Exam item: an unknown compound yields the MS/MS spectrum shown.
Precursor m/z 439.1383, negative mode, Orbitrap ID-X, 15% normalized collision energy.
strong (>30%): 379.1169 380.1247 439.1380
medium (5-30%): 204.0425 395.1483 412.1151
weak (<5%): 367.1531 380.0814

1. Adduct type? [M-H]-
2. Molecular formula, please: C24H24O8
3. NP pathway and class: Shikimates and Phenylpropanoids; Lignans
4. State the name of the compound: Butyrolactone III
5. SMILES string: COC(=O)C1(Cc2ccc(O)c(CC3OC3(C)C)c2)OC(=O)C(O)=C1c1ccc(O)cc1
